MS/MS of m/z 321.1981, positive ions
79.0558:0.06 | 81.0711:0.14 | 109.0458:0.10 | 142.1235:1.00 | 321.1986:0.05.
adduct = [M+H]+
formula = C18H25FN2O2
fragments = 142.1235 C8H16NO+, 109.0458 C7H6F+, 81.0711 C6H9+
smiles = CC(CNC(=O)N1CCOCC2(CCC2)C1)c1ccc(F)cc1
instrument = Bruker timsTOF Pro 2
collision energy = 20/40/60 eV combined
ccs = 172.4
